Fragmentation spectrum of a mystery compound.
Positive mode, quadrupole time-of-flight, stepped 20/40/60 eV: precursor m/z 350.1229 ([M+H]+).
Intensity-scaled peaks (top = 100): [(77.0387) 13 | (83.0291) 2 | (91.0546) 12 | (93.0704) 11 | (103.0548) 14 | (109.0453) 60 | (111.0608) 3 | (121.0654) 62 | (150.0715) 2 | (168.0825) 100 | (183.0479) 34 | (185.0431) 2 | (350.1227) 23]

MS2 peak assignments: 183.0479 C9H11O2S+; 168.0825 C9H11FNO+; 111.0608 C7H8F+; 109.0453 C7H6F+; 103.0548 C8H7+; 93.0704 C7H9+; 91.0546 C7H7+; 77.0387 C6H5+. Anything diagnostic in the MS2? 109.0453 = fluorobenzyl; 91.0546 = benzyl/tropylium; 77.0387 = phenyl. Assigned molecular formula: C18H20FNO3S. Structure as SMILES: CC(c1ccc(S(C)(=O)=O)cc1)N(C)C(=O)Cc1cccc(F)c1. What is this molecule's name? 2-(3-fluorophenyl)-N-[1-(4-methanesulfonylphenyl)ethyl]-N-methylacetamide.
